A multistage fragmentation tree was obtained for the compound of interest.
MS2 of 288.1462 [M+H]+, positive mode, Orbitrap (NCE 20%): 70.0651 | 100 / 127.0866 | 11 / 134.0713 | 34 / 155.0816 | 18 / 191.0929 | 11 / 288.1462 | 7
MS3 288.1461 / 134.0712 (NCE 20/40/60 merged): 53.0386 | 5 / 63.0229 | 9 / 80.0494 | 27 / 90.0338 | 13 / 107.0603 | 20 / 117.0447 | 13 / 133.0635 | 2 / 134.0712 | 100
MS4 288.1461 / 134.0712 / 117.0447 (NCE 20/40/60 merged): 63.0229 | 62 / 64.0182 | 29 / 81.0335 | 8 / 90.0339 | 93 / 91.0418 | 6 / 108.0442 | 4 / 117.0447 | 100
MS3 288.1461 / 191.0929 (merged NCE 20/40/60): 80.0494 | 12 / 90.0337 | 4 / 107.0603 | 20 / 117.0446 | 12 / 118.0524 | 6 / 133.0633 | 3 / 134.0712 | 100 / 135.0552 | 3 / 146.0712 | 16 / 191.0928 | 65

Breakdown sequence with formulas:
C14H18N5O2+, minus C7H10N2O2 gives C7H8N3+, minus H3N gives C7H5N2+
C14H18N5O2+, minus C5H7NO gives C9H11N4O+
{"formula": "C14H17N5O2", "smiles": "c1(NC(=O)CNC(=O)C2CCCN2)ccc2cn[nH]c2c1"}
